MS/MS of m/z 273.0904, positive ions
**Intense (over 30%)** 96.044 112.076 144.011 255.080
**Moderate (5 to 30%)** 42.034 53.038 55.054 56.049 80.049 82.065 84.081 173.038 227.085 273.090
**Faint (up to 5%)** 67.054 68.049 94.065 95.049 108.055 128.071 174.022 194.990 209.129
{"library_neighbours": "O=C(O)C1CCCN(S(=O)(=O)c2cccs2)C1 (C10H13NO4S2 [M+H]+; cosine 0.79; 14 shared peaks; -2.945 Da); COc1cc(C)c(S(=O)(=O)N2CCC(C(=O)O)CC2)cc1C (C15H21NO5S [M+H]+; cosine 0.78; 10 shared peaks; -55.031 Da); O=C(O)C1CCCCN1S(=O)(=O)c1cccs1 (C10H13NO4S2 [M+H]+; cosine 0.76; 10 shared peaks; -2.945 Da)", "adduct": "[M+H]+", "formula": "C11H16N2O4S", "diagnostic_ions": "84.081 = tetrahydropyridinium (piperidine type)", "smiles": "Cn1ccc(S(=O)(=O)N2CCC(C(=O)O)CC2)c1", "name": "1-[(1-methyl-1H-pyrrol-3-yl)sulfonyl]piperidine-4-carboxylic acid", "instrument": "Orbitrap ID-X, MSn scans merged into one pseudo-MS2", "collision_energy": "stepped or merged NCE 15/20/30/40/60"}
